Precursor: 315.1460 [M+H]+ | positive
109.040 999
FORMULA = C16H18N4O3
GROUPS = methoxy, benzene ring, pyrazole
SMILES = CCCOc1ccc(-c2noc(-c3cc(C)[nH]n3)n2)cc1OC
INSTRUMENT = Bruker timsTOF Pro 2
COLLISION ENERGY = 60 eV
CCS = 181.5
